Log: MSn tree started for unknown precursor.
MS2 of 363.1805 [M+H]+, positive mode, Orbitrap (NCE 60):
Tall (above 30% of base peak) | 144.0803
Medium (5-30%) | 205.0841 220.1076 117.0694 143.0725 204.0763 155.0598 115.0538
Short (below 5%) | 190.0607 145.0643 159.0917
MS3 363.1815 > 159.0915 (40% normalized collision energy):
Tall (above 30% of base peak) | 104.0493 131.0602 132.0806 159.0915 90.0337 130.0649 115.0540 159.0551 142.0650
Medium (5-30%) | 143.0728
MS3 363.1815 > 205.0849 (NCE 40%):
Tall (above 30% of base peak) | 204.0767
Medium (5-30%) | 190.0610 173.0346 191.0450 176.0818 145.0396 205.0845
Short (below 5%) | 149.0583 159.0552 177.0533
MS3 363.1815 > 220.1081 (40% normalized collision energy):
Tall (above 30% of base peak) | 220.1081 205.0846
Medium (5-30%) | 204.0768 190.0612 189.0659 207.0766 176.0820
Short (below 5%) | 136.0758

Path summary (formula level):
C21H23N4O2+ -(C11H12N2O2)-> C10H11N2+
C21H23N4O2+ -(C11H12N)-> C10H11N3O2+
C21H23N4O2+ -(C10H9N)-> C11H14N3O2+
Formula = C21H22N4O2
Smiles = Cc1noc2nc(C(C)C)cc(C(=O)NCCc3c[nH]c4ccccc34)c12
